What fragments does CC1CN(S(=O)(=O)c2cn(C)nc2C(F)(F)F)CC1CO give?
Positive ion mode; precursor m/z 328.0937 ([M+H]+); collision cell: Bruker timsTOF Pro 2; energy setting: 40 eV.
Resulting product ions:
strong (>30%): 212.995
medium (5-30%): 96.081 146.029 149.032 174.999 190.993
weak (<5%): 82.065 165.027 196.999 222.013
